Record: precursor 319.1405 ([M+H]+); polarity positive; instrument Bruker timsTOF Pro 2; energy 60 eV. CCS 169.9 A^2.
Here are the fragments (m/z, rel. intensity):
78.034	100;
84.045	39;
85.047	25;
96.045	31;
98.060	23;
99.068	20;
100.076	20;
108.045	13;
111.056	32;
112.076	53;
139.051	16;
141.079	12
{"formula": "C15H18N4O4", "smiles": "n1c(C)noc1C1C(C)OCCN1C(=O)COc1cccnc1"}
